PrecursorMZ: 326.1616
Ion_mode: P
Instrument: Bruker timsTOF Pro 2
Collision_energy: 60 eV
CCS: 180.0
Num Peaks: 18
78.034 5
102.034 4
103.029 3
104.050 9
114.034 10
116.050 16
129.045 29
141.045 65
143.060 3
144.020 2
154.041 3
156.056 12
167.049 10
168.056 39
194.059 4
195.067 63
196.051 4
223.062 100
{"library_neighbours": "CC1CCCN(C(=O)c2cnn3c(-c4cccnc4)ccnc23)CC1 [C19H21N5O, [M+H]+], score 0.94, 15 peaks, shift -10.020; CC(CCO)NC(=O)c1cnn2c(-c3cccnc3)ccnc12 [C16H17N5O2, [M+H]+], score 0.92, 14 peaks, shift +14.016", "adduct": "[M+H]+", "formula": "C17H19N5O2", "fragments": "223.062 C12H7N4O+, 195.067 C11H7N4+, 103.029 C6H3N2+, 78.034 C5H4N+", "smiles": "CCC(C)(O)CNC(=O)c1cnn2c(-c3cccnc3)ccnc12"}
